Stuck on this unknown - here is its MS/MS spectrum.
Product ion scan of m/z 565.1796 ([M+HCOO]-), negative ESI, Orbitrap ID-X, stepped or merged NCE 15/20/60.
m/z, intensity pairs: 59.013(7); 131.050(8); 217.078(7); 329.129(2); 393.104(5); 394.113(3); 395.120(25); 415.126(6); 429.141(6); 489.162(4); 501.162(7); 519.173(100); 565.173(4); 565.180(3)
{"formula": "C26H27F3N2O6", "smiles": "CC(C)(CO)c1cc2cc(NC(=O)C3(c4ccc5c(c4)OC(F)(F)O5)CC3)c(F)cc2n1CC(O)CO", "name": "Tezacaftor"}
